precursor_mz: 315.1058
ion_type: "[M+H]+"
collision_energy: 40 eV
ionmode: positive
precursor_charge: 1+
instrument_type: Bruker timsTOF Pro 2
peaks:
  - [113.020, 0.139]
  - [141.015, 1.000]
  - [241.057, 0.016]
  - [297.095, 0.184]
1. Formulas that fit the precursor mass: C16H12F2N4O (+1.9 ppm), C8H16F2N6O3S (+4.0 ppm), C9H15N8O3P (-6.2 ppm), C13H16F2N4OS (-8.8 ppm); 57 CHNOPSFCl formulas within 10 ppm
2. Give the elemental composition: C16H12F2N4O
3. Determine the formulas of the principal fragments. 297.095 C16H11F2N4+, 141.015 C7H3F2O+, 113.020 C6H3F2+
4. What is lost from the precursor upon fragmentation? H2O (water) to 297.095
5. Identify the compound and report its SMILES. Cn1cnnc1-c1ccccc1NC(=O)c1cc(F)ccc1F
